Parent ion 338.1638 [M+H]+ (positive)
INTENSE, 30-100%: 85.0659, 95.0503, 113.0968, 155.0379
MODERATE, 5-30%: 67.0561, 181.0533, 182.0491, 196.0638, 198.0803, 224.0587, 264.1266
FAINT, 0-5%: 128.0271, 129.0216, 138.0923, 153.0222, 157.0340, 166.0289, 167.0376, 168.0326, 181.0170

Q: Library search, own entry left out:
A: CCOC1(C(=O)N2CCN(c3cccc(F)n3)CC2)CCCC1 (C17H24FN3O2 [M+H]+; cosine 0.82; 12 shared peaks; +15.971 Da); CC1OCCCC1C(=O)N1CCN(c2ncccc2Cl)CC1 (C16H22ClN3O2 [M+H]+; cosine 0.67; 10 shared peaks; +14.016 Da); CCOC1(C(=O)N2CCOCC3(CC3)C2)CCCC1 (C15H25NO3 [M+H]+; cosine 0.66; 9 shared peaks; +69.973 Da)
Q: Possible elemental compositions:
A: C17H24ClN3O2 (+2.4 ppm), C15H20F5N3 (-3.6 ppm), C11H24F4N3O2P (+6.8 ppm), C10H21ClFN9O (+7.0 ppm); 39 CHNOPSFCl formulas within 10 ppm
Q: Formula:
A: C17H24ClN3O2
Q: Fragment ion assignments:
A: 198.0803 C9H13ClN3+, 155.0379 C7H8ClN2+, 113.0968 C7H13O+, 95.0503 C6H7O+, 85.0659 C5H9O+
Q: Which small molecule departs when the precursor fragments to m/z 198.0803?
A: C8H12O2
Q: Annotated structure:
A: CCOC1(C(=O)N2CCN(c3ncccc3Cl)CC2)CCCC1
Q: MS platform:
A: Bruker timsTOF Pro 2
Q: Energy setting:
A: 40 eV
Q: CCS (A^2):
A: 172.4
